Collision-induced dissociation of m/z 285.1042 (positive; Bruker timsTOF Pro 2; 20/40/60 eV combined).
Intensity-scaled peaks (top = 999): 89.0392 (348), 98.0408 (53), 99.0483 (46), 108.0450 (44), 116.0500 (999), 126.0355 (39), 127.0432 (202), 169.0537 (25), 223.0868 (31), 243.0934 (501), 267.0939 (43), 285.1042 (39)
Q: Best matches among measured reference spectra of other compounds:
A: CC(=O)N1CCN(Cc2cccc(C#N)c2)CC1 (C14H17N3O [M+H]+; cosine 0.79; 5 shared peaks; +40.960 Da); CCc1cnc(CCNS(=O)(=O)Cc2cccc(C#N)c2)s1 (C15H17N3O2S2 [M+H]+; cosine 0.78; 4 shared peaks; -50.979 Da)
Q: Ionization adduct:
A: [M+H]+
Q: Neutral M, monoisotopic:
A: 284.0961
Q: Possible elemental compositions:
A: C16H13FN2O2 (+2.9 ppm), C9H10F2N8O (+8.3 ppm), C11H16N4O3S (+9.2 ppm), C11H11F3N6 (-9.9 ppm); 31 CHNOPSFCl formulas within 10 ppm
Q: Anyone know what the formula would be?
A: C16H13FN2O2
Q: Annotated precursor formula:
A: C16H14FN2O2+
Q: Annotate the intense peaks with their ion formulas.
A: 243.0934 C14H12FN2O+, 127.0432 C6H6FNO+, 116.0500 C8H6N+
Q: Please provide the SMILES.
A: CC(=O)Nc1ccc(OCc2cccc(C#N)c2)c(F)c1
